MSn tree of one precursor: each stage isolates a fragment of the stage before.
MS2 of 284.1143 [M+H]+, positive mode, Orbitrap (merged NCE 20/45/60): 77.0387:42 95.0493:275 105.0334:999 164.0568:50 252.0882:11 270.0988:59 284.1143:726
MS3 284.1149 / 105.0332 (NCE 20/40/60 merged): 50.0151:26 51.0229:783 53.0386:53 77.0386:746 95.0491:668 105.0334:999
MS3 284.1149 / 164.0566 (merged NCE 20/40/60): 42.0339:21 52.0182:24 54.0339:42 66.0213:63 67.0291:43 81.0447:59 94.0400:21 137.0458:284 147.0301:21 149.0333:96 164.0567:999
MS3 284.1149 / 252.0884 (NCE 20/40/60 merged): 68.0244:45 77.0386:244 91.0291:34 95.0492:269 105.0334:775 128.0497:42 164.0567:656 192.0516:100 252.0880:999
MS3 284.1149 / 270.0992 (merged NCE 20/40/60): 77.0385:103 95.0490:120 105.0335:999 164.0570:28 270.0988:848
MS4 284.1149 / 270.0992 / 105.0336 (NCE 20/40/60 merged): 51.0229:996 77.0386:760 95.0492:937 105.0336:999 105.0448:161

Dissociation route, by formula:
C14H14N5O2+, minus C8H8O gives C6H6N5O+
C14H14N5O2+, minus CH4O gives C13H10N5O+
C14H14N5O2+, minus CH2 gives C13H12N5O2+
1. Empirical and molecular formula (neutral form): C14H13N5O2
2. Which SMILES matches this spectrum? COCc1ncc(-c2noc(-c3ccccc3)n2)c(N)n1
3. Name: 2-(methoxymethyl)-5-(5-phenyl-1,2,4-oxadiazol-3-yl)pyrimidin-4-amine
